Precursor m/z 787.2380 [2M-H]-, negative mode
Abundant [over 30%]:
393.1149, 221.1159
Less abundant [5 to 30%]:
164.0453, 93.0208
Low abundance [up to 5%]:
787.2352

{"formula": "C16H19FN6O3S", "smiles": "CC(C)(C)C(NS(=O)(=O)Cc1ccc(F)cc1)c1nc(-c2nnc[nH]2)no1", "name": "N-{2,2-dimethyl-1-[3-(4H-1,2,4-triazol-3-yl)-1,2,4-oxadiazol-5-yl]propyl}-1-(4-fluorophenyl)methanesulfonamide", "instrument": "Bruker timsTOF Pro 2", "collision_energy": "20/40/60 eV combined", "ccs": "257.1"}
